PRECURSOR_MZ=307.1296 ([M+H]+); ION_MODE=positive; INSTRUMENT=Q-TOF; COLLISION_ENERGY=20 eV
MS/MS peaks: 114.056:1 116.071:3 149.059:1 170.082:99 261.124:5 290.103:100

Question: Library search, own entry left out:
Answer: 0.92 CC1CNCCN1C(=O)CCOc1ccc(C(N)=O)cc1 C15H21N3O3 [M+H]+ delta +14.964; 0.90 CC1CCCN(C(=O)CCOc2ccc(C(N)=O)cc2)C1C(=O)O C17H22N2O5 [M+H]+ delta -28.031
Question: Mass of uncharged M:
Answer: 306.1216
Question: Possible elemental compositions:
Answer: C16H22N2S2 (-0.4 ppm), C15H18N2O5 (+2.5 ppm), C13H23O6P (-2.9 ppm); 39 CHNOPSFCl formulas within 10 ppm
Question: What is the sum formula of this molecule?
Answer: C15H18N2O5
Question: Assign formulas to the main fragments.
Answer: 290.103 C15H16NO5+, 261.124 C14H17N2O3+, 170.082 C8H12NO3+, 116.071 C5H10NO2+
Question: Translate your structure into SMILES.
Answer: NC(=O)c1ccc(OCCC(=O)N2CCCC2C(=O)O)cc1
